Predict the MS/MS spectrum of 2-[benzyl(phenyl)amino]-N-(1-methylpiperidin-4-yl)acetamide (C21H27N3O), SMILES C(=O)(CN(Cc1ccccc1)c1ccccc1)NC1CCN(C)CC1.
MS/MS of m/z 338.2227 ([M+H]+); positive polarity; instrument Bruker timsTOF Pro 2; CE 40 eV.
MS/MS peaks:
# m/z|Int.|label
91.0543|100|C7H7+
96.0809|11|C6H10N+
98.0967|27|C6H12N+
106.0650|5|C7H8N+
115.1230|6|C6H15N2+
118.0652|13|C8H8N+
141.1027|26|C7H13N2O+
196.1127|77|C14H14N+
CCS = 181.9
